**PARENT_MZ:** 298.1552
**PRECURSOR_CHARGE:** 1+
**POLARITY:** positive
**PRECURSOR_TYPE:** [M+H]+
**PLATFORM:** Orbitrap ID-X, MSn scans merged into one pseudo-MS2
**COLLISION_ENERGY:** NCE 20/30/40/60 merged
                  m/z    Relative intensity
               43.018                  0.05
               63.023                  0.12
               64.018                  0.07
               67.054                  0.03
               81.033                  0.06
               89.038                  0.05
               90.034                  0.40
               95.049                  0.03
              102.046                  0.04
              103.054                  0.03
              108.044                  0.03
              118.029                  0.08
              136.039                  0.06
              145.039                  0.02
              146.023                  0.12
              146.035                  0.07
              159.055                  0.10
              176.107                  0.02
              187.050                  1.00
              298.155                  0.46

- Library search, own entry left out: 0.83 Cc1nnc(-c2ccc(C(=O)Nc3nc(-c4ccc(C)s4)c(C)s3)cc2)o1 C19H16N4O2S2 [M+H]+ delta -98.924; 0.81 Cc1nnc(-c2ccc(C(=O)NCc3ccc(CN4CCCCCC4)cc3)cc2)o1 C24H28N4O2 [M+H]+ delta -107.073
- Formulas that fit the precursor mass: C17H19N3O2 (+0.7 ppm), C10H19N9S (-1.6 ppm), C14H23ClF3N (+2.7 ppm), C12H20ClN7 (+3.5 ppm); 11 CHNOPSFCl formulas within 5 ppm
- what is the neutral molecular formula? C17H19N3O2
- Major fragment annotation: 187.050 C10H7N2O2+; 159.055 C9H7N2O+; 118.029 C7H4NO+; 90.034 C6H4N+; 89.038 C7H5+; 81.033 C5H5O+; 64.018 C4H2N+; 63.023 C5H3+
- Functional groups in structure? amide, benzene ring, pyrrolidine
- SMILES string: Cc1nnc(-c2ccc(C(=O)N3CCC(C4CC4)C3)cc2)o1
